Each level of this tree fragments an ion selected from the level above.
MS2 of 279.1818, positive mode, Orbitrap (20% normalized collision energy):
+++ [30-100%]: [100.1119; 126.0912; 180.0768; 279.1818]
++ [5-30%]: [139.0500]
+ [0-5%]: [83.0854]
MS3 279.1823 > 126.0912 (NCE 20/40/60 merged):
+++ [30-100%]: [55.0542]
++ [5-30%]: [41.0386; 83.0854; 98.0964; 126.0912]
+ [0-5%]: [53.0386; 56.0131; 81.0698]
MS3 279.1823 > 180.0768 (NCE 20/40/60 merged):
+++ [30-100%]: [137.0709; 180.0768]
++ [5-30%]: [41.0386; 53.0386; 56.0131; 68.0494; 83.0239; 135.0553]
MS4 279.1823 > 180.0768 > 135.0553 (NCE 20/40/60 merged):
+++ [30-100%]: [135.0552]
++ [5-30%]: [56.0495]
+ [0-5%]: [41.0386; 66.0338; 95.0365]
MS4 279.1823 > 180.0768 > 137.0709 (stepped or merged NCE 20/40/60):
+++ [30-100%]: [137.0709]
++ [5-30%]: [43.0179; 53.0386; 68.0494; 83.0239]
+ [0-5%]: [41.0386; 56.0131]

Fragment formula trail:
C14H23N4O2+ -(C7H11N3O)-> C7H12NO+
C14H23N4O2+ -(C6H13N)-> C8H10N3O2+ -(CH3NO)-> C7H7N2O+
C14H23N4O2+ -(C6H13N)-> C8H10N3O2+ -(CHNO)-> C7H9N2O+
- How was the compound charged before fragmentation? [M+H]+
- What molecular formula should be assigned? C14H22N4O2
- Predicted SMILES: Cc1nnc(C2CC(NC(=O)N3CCCCCC3)C2)o1
